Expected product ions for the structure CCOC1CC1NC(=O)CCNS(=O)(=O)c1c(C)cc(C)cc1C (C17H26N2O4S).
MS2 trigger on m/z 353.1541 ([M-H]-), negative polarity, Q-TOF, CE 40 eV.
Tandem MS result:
Mass, Rel. Int., Annotation
78.9737, 5, HNO2S-
96.0455, 13, C5H6NO-
134.0970, 6, 
144.0810, 2, 
183.0485, 3, C9H11O2S-
198.0601, 100, C9H12NO2S-
224.0756, 31, C11H14NO2S-
CCS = 188.4
